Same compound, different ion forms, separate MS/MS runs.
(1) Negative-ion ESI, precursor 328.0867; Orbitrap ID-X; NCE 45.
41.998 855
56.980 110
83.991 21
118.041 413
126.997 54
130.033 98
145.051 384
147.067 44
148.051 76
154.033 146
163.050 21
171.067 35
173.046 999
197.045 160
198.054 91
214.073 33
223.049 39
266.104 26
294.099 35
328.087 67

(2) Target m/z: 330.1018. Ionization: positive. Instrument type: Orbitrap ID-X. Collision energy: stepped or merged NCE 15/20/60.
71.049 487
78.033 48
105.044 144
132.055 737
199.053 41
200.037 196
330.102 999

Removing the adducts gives 329.0940 from 328.0867 as [M-H]-, 329.0945 from 330.1018 as [M+H]+.
Formula: C15H15N5O2S
Fragments: from the [M-H]- precursor, 173.046 C8H5N4O-, 154.033 C7H8NOS-, 145.051 C7H5N4-, 118.041 C6H4N3-, 41.998 CNO-
Smiles: O=C(NCc1nc2ncccc2[nH]1)c1csc(C2CCCO2)n1
